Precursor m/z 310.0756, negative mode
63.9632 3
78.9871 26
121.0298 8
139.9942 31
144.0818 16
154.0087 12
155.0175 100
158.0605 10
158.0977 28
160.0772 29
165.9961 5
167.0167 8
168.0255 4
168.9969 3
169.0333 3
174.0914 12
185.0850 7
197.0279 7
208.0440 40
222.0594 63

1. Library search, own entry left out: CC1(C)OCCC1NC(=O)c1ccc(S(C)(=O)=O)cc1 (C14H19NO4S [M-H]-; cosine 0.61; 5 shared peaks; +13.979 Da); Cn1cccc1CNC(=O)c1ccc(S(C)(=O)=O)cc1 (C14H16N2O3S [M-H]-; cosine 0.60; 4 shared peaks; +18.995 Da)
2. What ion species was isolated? [M-H]-
3. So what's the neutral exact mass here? 311.0827
4. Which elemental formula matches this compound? C14H17NO5S
5. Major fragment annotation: 222.0594 C11H12NO2S-, 208.0440 C10H10NO2S-, 160.0772 C10H10NO-, 158.0977 C11H12N-, 155.0175 C7H7O2S-, 144.0818 C10H10N-, 139.9942 C6H4O2S-, 78.9871 CH3O2S-
6. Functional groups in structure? carboxylic acid; amide; sulfone; benzene ring
7. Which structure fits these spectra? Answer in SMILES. c1cc(C(=O)N(C2CC2)C(C)C(=O)O)ccc1S(C)(=O)=O
8. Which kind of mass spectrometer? Bruker timsTOF Pro 2
9. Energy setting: 40 eV
10. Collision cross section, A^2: 174.6
